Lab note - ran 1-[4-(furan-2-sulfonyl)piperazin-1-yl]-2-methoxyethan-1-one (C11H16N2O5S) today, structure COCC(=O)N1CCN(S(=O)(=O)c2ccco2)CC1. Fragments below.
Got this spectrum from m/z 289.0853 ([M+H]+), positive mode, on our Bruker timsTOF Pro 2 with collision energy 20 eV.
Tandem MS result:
81.0343 = 39 <C5H5O+>
83.0612 = 2 <C4H7N2+>
165.1020 = 3
193.0648 = 11 <C6H13N2O3S+>
215.0494 = 2 <C8H11N2O3S+>
217.0643 = 3 <C8H13N2O3S+>
229.0646 = 100 <C9H13N2O3S+>
289.0861 = 60 <C11H17N2O5S+>
CCS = 158.1
